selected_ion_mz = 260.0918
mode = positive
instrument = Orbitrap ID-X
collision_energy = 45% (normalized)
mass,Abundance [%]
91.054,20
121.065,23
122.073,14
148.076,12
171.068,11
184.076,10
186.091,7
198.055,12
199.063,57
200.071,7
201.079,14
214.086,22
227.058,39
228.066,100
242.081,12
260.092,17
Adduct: [M+H]+
Neutral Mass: 259.0845
Candidate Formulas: C14H13NO4 (+0.3 ppm), C12H15F2NOS (+1.1 ppm), C9H14ClN5O2 (+3.6 ppm), C11H14FNO5 (-4.2 ppm); 12 CHNOPSFCl formulas within 5 ppm
Formula: C14H13NO4
Fragments: 228.066 C13H10NO3+; 227.058 C13H9NO3+; 199.063 C12H9NO2+
Neutral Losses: CH4O (methanol) to 228.066
Rdbe: 9
Smiles: COc1ccc(C)cc1-n1cc(C(=O)O)ccc1=O
